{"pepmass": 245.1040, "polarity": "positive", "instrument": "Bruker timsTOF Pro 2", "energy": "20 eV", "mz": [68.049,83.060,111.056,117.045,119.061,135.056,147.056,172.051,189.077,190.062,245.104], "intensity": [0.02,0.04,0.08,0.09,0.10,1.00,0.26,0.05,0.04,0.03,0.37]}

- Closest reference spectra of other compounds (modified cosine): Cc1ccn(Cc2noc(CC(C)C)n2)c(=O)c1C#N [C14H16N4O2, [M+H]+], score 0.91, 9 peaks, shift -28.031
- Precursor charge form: [M+H]+
- what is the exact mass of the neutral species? 244.0960
- Possible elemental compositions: C12H12N4O2 (+2.9 ppm), C7H12F4N4O (+8.2 ppm), C11H16O6 (+8.3 ppm); 16 CHNOPSFCl formulas within 10 ppm
- Predicted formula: C12H12N4O2
- Structure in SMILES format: CCc1nc(Cn2ccc(C)c(C#N)c2=O)no1
